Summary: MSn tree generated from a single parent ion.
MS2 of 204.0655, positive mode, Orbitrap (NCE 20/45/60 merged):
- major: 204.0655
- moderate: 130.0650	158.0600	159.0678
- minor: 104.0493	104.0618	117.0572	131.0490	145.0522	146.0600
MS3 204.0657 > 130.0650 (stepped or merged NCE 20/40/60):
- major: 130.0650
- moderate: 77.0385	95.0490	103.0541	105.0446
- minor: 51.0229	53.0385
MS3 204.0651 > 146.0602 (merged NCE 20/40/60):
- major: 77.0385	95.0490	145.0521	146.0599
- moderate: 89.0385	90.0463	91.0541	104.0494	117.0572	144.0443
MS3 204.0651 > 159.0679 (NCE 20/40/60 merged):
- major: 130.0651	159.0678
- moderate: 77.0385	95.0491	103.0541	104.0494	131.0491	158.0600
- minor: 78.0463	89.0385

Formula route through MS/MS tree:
C11H10NO3+ -(C2H2O3)-> C9H8N+
C11H10NO3+ -(C2H2O2)-> C9H8NO+
C11H10NO3+ -(CHO2)-> C10H9NO+
adduct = [M+H]+
formula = C11H9NO3
class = Organoheterocyclic compounds / Quinolines and derivatives
smiles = c1ccc2c(c1)c(=O)ccn2CC(=O)O
